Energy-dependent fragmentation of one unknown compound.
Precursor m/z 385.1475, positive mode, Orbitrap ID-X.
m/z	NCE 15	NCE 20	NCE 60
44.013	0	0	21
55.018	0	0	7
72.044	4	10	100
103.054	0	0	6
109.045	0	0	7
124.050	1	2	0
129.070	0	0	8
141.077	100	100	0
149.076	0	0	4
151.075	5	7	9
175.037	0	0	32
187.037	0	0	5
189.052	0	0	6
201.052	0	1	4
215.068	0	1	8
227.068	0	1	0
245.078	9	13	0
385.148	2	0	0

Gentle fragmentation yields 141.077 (C5H9N4O+) as the main ion, while stronger fragmentation makes 72.044 (C3H6NO+) the main ion.
1. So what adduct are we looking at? [M+H]+
2. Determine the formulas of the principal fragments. 245.078 C12H12F3O2+, 175.037 C8H6F3O+, 141.077 C5H9N4O+, 72.044 C3H6NO+, 44.013 CH2NO+
3. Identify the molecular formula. C17H19F3N4O3
4. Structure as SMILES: O=C(CCn1ccnn1)NC1(c2cccc(OC(F)(F)F)c2)CCOCC1
